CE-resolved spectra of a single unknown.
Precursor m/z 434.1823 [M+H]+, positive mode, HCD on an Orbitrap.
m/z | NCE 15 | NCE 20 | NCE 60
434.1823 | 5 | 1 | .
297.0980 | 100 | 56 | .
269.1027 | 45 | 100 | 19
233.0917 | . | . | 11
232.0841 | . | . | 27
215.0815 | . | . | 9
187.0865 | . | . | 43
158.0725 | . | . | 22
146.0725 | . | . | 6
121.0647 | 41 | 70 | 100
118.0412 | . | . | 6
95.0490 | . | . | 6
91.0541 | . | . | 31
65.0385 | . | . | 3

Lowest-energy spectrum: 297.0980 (C15H13N4O3+) on top. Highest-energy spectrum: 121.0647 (C8H9O+) on top.
What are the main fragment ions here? 297.0980 C15H13N4O3+, 269.1027 C14H13N4O2+, 121.0647 C8H9O+, 91.0541 C7H7+. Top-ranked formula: C23H23N5O4. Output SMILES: CCOc1ccc(-c2cc3c(=O)n(CC(=O)NCc4cccc(OC)c4)ncn3n2)cc1.
